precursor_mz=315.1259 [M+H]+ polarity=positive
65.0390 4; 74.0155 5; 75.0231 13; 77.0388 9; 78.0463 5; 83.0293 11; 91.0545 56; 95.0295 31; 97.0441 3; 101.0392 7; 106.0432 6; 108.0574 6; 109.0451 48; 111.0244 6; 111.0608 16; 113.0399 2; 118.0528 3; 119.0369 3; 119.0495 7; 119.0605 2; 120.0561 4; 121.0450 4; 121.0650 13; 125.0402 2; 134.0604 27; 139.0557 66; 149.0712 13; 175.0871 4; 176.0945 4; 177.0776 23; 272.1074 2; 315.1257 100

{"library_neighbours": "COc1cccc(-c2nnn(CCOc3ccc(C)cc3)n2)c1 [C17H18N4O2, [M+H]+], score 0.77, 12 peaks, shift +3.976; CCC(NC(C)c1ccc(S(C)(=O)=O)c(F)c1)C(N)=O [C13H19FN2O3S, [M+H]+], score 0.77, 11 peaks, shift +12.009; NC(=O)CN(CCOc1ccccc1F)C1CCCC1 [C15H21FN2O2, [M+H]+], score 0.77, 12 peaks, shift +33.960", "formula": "C16H15FN4O2", "precursor_ion": "C16H16FN4O2+", "diagnostic_ions": "109.0451 = fluorobenzyl; 77.0388 = phenyl", "groups": "methoxy, benzene ring, aryl fluoride", "smiles": "COc1cccc(-c2nnn(CCOc3ccccc3F)n2)c1", "instrument": "Bruker timsTOF Pro 2", "collision_energy": "stepped 20/40/60 eV", "ccs": "172.4"}
